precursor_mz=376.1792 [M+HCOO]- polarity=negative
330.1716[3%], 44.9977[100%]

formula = C17H22FN5O
smiles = Cc1nccc(CNC(=O)NC(C)c2cc(F)ccc2N(C)C)n1
instrument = Orbitrap ID-X
collision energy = NCE 20%
